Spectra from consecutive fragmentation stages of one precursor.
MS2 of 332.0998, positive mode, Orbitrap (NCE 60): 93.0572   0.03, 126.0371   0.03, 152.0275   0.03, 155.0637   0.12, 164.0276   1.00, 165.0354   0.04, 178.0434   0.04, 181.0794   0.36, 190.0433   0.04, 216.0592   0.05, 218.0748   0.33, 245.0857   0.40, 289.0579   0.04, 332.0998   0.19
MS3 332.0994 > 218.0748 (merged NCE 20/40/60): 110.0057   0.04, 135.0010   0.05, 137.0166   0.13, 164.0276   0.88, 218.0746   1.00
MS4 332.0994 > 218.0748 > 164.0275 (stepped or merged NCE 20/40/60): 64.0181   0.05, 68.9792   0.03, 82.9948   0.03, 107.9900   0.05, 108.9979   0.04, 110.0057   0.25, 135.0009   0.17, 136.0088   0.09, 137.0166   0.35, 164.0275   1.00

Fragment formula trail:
C15H18N5S2+ -(C4H6N2S)-> C11H12N3S+ -(C4H6)-> C7H6N3S+
adduct	[M+H]+
formula	C15H17N5S2
smiles	CCc1nnc(C2CCN(c3ncnc4ccsc34)CC2)s1
